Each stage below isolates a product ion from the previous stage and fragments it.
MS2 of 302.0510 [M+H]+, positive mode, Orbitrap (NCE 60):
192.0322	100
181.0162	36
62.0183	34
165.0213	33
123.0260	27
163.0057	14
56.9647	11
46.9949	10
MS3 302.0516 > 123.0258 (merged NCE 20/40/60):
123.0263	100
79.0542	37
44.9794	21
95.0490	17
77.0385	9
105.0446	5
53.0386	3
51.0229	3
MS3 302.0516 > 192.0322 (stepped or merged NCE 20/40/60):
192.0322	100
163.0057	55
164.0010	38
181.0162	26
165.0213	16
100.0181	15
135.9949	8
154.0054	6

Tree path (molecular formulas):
C15H13ClN3S+ -(C8H6ClN3)-> C7H7S+
C15H13ClN3S+ -(C6H6S)-> C9H7ClN3+
FORMULA: C15H12ClN3S
SMILES: Clc1ccc2nc(N3CCc4sccc4C3)cnc2c1
